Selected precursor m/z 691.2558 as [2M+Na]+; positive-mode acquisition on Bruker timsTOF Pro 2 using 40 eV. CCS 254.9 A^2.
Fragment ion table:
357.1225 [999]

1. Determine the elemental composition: C17H19FN2O4
2. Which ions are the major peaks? 357.1225 C17H19FN2NaO4+
